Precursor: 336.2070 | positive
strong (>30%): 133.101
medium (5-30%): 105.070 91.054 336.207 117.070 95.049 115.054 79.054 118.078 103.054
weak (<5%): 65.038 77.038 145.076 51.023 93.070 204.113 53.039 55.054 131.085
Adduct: [M+H]+
Candidate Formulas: C21H25N3O (-0.1 ppm), C11H23F2N9O (+1.1 ppm), C16H25F4N3 (+3.8 ppm), C14H22FN9 (+4.5 ppm); 9 CHNOPSFCl formulas within 5 ppm
Formula: C21H25N3O
Diagnostic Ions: 91.054 = benzyl/tropylium, 77.038 = phenyl
Smiles: Cc1cc(C)cc(C)c1Cn1c(CCNC(C)=O)nc2ccccc21
Instrument: Orbitrap ID-X, MSn scans merged into one pseudo-MS2
Collision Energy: stepped or merged NCE 20/30/40/60
